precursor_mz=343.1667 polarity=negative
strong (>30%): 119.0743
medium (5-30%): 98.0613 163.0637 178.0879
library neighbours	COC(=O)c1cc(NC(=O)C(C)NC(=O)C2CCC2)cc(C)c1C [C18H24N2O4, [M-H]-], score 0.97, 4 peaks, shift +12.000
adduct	[M-H]-
formula	C19H24N2O4
fragments	178.0879 C10H12NO2-, 163.0637 C9H9NO2-, 119.0743 C8H9N-, 98.0613 C5H8NO-
smiles	COC(=O)c1cc(NC(=O)C2(C(=O)NC3CC3)CCC2)cc(C)c1C
instrument	Bruker timsTOF Pro 2
collision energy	60 eV
ccs	192.9
